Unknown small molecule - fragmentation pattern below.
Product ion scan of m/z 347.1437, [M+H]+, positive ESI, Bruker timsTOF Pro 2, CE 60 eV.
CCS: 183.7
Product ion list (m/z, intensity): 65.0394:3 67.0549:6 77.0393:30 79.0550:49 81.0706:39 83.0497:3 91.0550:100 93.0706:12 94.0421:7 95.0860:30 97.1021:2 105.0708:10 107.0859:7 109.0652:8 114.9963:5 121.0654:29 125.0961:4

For [M+H]+ the neutral molecule weighs 347.1437 - 1.0073 = 346.1364.
formula_candidates=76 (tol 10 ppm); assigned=C18H22N2O3S; error=+3.8 ppm; rdbe=9
Key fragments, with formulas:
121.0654 C8H9O+, loss of C10H14N2O2S
109.0652 C7H9O+, loss of C11H14N2O2S
105.0708 C8H9+, loss of C10H14N2O3S
95.0860 C7H11+, loss of C11H12N2O3S
93.0706 C7H9+, loss of C11H14N2O3S
91.0550 C7H7+, loss of C11H16N2O3S; benzyl/tropylium
81.0706 C6H9+, loss of C12H14N2O3S
79.0550 C6H7+, loss of C12H16N2O3S
77.0393 C6H5+, loss of C12H18N2O3S; phenyl
Substructure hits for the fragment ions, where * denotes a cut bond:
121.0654 *Cc1ccccc1OC
93.0706 *Cc1ccccc1*
91.0550 *Cc1ccccc1*
79.0550 *c1ccccc1*
Correct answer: n1nc(SCC23CCCC2CCO3)oc1Cc1ccccc1OC with formula C18H22N2O3S
